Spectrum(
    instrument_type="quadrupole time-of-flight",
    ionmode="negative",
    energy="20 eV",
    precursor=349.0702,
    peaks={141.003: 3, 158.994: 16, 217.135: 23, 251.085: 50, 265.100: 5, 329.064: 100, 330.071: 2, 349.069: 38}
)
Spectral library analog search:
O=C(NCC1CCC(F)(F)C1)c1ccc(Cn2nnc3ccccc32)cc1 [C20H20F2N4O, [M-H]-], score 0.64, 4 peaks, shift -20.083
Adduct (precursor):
[M-H]-
If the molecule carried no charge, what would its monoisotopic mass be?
350.0770
Possible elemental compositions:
C10H16Cl2N8O2 (+0.4 ppm), C15H14F4O5 (-0.7 ppm), C13H19FN2O4S2 (+1.3 ppm), C19H9F3N4 (-1.3 ppm); 124 CHNOPSFCl formulas within 10 ppm
Molecular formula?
C13H19FN2O4S2
Which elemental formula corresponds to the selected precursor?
C13H18FN2O4S2-
Losses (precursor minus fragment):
FH (hydrogen fluoride) to 329.064
Q: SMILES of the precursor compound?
CS(=O)(=O)NCC1CCCCN1S(=O)(=O)c1ccccc1F
